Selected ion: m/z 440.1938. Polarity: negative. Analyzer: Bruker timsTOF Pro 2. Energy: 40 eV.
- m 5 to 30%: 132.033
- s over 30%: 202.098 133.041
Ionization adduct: [M+HCOO]-
Anyone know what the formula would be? C21H25N5O3
Report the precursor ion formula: C22H26N5O5-
MS2 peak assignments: 202.098 C11H12N3O-; 133.041 C7H5N2O-
Structure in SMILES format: c1ccc2nc(N3CCN(C(=O)NCc4ccc(OCCC)nc4)CC3)oc2c1
